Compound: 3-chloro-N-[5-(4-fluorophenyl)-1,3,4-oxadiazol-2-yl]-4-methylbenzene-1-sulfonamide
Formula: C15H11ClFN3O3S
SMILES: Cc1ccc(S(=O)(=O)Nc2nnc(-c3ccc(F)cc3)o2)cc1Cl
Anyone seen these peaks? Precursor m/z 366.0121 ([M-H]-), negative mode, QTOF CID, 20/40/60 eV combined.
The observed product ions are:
- MAJOR (above 30% of base peak): 366.012, 188.979, 228.985
- MODERATE (5-30%): 125.016, 177.034
- MINOR (below 5%): 165.022
CCS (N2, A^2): 181.8
